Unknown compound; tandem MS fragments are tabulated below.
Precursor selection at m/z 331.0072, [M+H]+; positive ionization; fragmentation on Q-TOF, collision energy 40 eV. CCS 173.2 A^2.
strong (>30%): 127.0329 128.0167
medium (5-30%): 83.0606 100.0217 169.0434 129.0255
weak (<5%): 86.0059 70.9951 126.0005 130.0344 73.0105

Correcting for [M+H]+, the parent compound comes out at 331.0072 - 1.0073 = 329.9999 Da.
10 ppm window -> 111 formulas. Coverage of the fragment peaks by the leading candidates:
C8H9ClF2N4O4S -0.6 ppm, 100%
C13H12Cl2N2O2S +0.8 ppm, 99%
C12H6N6O2S2 +1.7 ppm, 100%
C9H7FN6O3S2 -1.8 ppm, 100%
C8H11FN2O7S2 +2.3 ppm, 100%
Spectrum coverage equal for C13H12Cl2N2O2S and C12H6N6O2S2. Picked C13H12Cl2N2O2S, +0.8 ppm, RDBE 8.
My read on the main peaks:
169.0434 C7H9N2OS+, loss of C6H4Cl2O
128.0167 C5H6NOS+, loss of C8H7Cl2NO
127.0329 C5H7N2S+, loss of C8H6Cl2O2
100.0217 C4H6NS+, loss of C9H7Cl2NO2
86.0059 C3H4NS+, loss of C10H9Cl2NO2
Pretty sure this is CC(=O)N(C)c1nc(COc2ccc(Cl)c(Cl)c2)cs1 - formula checks out as C13H12Cl2N2O2S.
